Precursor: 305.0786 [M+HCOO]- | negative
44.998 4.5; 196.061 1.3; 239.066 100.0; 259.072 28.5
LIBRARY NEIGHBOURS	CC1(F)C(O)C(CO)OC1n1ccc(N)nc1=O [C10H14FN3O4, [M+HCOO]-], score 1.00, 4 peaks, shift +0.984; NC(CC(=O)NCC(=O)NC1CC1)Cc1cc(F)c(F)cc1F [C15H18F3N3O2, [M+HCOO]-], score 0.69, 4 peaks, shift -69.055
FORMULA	C10H13FN2O5
FRAGMENTS	259.072 C10H12FN2O5-; 239.066 C10H11N2O5-
GROUPS	alcohol, pyrimidine
SMILES	C(O)C1OC(n2ccc(=O)[nH]c2=O)C(C)(F)C1O
INSTRUMENT	Orbitrap ID-X
COLLISION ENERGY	NCE 15%
